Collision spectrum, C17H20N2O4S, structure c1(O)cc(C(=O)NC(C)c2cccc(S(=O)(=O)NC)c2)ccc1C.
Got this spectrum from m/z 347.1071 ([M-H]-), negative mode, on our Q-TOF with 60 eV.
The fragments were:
93.997 100
106.043 99
107.050 79
63.962 31
64.970 26
160.040 20
132.045 10
196.042 10
132.083 8
146.024 8
238.086 8
105.034 6
132.049 6
237.078 5
236.072 4
176.069 4
